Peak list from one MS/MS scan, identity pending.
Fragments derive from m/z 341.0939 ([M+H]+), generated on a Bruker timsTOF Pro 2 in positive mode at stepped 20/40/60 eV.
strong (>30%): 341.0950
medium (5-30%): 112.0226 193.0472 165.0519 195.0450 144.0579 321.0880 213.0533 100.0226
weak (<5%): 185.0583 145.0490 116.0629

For [M+H]+ the neutral molecule weighs 341.0939 - 1.0073 = 340.0866.
Taking C16H15F3N2OS from the 101 candidates at 10 ppm (+2.7 ppm error, RDBE 9).
Diagnostic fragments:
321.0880 C16H15F2N2OS+, loss of hydrogen fluoride (FH)
185.0583 C10H8F3+, loss of C6H8N2OS
144.0579 C10H8O+, loss of C6H8F3N2S
Each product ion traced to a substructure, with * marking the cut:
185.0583 *C1CC1c1cccc(C(F)(F)F)c1
144.0579 *C(=O)C1CC1c1cccc(*)c1
Hit: N-[(4-methyl-1,3-thiazol-5-yl)methyl]-2-[3-(trifluoromethyl)phenyl]cyclopropane-1-carboxamide, C16H15F3N2OS, Cc1ncsc1CNC(=O)C1CC1c1cccc(C(F)(F)F)c1
